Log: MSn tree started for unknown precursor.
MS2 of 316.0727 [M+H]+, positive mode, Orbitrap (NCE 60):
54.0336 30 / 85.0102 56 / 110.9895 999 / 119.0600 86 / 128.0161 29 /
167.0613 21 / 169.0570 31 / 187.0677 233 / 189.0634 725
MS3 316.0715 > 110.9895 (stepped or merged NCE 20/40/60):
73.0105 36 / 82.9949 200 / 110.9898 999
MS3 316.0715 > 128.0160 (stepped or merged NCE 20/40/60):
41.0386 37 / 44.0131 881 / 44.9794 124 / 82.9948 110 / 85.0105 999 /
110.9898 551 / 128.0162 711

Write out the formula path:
C13H13F3N3OS+ -(C8H10F3N3)-> C5H3OS+
C13H13F3N3OS+ -(C8H7F3N2)-> C5H6NOS+
1. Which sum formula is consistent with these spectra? C13H12F3N3OS
2. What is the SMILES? Cc1cc(C(F)(F)F)nc(CCNC(=O)c2ccsc2)n1
